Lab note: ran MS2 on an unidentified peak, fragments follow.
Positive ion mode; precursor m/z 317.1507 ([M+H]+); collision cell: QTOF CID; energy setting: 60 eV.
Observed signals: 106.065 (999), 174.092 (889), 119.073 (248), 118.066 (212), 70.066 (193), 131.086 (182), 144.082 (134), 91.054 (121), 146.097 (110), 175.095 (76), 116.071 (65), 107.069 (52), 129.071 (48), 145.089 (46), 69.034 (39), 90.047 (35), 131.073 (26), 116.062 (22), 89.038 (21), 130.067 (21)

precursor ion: C17H21N2O4+
fragments: 174.092 C11H12NO+, 119.073 C8H9N+, 106.065 C7H8N+
diagnostic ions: 91.054 = benzyl/tropylium; 70.066 = pyrrolinium (proline/pyrrolidine immonium)
formula: C17H20N2O4
rdbe: 9
groups: carboxylic acid; amide; lactam; benzene ring; pyrrolidine
smiles: O=C(O)C1CCCN1C(=O)Cc1ccc(N2CCCC2=O)cc1
